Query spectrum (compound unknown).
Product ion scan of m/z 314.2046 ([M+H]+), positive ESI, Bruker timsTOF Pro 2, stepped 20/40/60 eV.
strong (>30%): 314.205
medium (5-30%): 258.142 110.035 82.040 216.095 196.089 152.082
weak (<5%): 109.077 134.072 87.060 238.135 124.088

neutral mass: 313.1966
formula: C16H25F2N3O
smiles: CC(C)Cn1ncc(NC(=O)CC2CC(F)(F)C2)c1C(C)C
